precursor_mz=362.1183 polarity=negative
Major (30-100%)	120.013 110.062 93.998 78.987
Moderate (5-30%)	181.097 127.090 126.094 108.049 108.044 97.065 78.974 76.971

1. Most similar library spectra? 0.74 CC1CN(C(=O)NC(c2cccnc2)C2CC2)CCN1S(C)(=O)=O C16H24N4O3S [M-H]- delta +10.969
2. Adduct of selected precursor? [M-H]-
3. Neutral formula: C17H21N3O4S
4. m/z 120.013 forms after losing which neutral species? C14H14N2O2
5. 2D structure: c1(CNC(=O)C2CCCN(S(C)(=O)=O)C2)cc(-c2ccccc2)no1
6. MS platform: Bruker timsTOF Pro 2
7. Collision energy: 60 eV
8. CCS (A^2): 187.8
